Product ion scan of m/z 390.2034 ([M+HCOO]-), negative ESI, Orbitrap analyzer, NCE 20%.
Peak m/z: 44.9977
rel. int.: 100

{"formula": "C19H27N3O3", "smiles": "CNC(=O)c1ccc(CNC(=O)N2CCC(C3CCOCC3)C2)cc1"}
